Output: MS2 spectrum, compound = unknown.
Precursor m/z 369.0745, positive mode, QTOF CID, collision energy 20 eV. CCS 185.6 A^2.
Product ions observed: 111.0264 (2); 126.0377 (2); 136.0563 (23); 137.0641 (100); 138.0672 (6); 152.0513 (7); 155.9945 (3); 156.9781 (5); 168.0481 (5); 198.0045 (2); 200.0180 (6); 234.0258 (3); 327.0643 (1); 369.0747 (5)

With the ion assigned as [M+H]+, the free molecule has mass 369.0745 - 1.0073 = 368.0672.
Accurate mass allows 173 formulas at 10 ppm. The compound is C16H17FN2O3S2 (+2.1 ppm, 9 rings plus double bonds).
Key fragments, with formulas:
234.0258 C8H12NO3S2+, loss of C8H6FN
200.0180 C8H7FNO2S+, loss of C8H11NOS
168.0481 C8H10NOS+, loss of C8H8FNO2S
156.9781 C6H5OS2+, loss of C10H13FN2O2
136.0563 C8H7FN+, loss of C8H11NO3S2
For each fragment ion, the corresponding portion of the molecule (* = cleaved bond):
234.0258 *S(=O)(=O)c1ccc(CCNC(C)=O)s1
200.0180 *S(=O)(=O)N1CCc2cc(F)ccc21
168.0481 *c1ccc(CCNC(C)=O)s1
136.0563 *N1CCc2cc(F)ccc21
The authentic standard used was N-(2-{5-[(5-fluoro-2,3-dihydro-1H-indol-1-yl)sulfonyl]thiophen-2-yl}ethyl)acetamide, C16H17FN2O3S2, SMILES CC(=O)NCCc1ccc(S(=O)(=O)N2CCc3cc(F)ccc32)s1.
